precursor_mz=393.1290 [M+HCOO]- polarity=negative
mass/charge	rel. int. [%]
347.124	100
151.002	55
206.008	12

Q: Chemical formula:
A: C18H21FN2O2S
Q: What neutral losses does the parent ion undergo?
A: CH2O2 (formic acid from the adduct) to 347.124
Q: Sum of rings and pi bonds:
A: 9
Q: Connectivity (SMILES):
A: CC1C(O)CC2CCC1N2C(=O)NCc1cc2cc(F)ccc2s1
Q: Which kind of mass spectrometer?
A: Bruker timsTOF Pro 2
Q: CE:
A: stepped 20/40/60 eV
Q: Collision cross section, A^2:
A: 206.6
